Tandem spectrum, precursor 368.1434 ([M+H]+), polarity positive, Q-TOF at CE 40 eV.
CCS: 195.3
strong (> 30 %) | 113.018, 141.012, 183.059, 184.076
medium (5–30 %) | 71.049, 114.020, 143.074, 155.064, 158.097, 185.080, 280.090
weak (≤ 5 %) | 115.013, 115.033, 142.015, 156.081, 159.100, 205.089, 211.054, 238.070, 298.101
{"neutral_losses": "C4H8O2 (C4H8O2) to 280.090", "formula": "C20H21N3O2S", "smiles": "Cc1ccc2ccccc2c1NC(=O)Cc1csc(NC(=O)C(C)C)n1"}
